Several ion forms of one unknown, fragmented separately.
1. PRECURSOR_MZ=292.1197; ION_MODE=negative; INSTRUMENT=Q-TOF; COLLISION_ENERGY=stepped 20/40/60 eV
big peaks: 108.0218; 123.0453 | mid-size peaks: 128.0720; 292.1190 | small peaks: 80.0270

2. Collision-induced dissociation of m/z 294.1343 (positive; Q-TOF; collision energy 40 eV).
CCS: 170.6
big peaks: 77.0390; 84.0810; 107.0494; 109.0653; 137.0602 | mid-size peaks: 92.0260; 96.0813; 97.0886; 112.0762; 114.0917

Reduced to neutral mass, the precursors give 293.1270 from 292.1197 as [M-H]-, 293.1270 from 294.1343 as [M+H]+.
Give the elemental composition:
C15H19NO5
Assign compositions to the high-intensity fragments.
from the [M-H]- precursor, 128.0720 C6H10NO2-; 123.0453 C7H7O2-; 108.0218 C6H4O2-; 80.0270 C5H4O-
Canonical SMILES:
COc1cccc(OCC(=O)N2CCCC2(C)C(=O)O)c1
What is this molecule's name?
1-[2-(3-methoxyphenoxy)acetyl]-2-methylpyrrolidine-2-carboxylic acid
